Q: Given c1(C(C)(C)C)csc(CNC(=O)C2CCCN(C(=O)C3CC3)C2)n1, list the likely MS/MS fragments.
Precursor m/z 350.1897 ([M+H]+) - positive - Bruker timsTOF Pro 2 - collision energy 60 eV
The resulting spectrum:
strong (30-100%): 84.0812, 112.0766, 154.0695. medium (5-30%): 69.0338, 93.0706, 99.0269, 113.0428. weak (0-5%): 69.0704, 77.0388, 79.0544, 108.0816, 110.0605, 127.0579, 139.0453, 152.1067, 156.0655.
